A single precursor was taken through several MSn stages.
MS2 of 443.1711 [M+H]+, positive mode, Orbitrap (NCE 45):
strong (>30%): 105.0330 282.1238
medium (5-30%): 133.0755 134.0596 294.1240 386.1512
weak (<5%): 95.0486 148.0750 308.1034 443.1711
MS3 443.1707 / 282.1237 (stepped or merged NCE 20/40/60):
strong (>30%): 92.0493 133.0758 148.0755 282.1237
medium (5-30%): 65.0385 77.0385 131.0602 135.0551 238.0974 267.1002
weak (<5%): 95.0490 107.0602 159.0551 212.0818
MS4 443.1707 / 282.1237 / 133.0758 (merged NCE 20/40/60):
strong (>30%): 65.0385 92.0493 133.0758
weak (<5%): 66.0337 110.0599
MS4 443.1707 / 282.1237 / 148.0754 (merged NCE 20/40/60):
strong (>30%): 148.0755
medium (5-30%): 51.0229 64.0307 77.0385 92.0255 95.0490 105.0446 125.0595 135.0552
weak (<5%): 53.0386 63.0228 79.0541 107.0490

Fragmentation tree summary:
C25H23N4O4+, minus C9H7NO2 gives C16H16N3O2+, minus C8H7NO2 gives C8H9N2+
What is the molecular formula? C25H22N4O4. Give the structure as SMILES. c1(C)nc2ccc(NC(=O)CNC(=O)c3ccccc3)cc2c(=O)n1-c1ccc(OC)cc1.
